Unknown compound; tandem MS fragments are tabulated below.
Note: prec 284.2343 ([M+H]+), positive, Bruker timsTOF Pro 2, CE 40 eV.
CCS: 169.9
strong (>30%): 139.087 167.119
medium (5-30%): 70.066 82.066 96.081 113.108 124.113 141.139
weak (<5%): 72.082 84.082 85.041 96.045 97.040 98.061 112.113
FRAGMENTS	167.119 C9H15N2O+; 139.087 C7H11N2O+; 124.113 C8H14N+
FORMULA	C15H29N3O2
RDBE	3
GROUPS	methoxy, tertiary amine, urea, pyrrolidine
SMILES	COC(CNC(=O)N1CCC(N2CCCC2)C1)C(C)C
